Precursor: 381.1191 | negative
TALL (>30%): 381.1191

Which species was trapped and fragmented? [M-H]-
Monoisotopic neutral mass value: 382.1264
Candidate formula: C20H19FN4OS
Which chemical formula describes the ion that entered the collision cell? C20H18FN4OS-
RDBE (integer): 13
Instrument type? Orbitrap ID-X
Energy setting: NCE 20
